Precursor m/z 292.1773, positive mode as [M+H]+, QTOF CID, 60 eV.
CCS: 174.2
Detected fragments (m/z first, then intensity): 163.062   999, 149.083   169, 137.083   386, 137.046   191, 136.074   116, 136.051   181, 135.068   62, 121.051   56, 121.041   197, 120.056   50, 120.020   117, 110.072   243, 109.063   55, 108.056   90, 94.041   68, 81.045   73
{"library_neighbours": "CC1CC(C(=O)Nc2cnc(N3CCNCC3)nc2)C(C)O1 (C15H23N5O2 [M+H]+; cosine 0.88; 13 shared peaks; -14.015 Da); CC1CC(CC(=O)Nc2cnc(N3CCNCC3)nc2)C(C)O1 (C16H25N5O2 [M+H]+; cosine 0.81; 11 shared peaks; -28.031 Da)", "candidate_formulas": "C14H21N5O2 (+1.7 ppm), C11H22FN5O3 (-2.2 ppm), C13H26ClN3O2 (-4.6 ppm), C9H22ClN9 (+4.7 ppm), C9H21F4N5O (+6.2 ppm); 9 CHNOPSFCl formulas within 10 ppm", "formula": "C14H21N5O2", "smiles": "C1(C(=O)Nc2cnc(N3CCNCC3)nc2)COC(C)C1"}
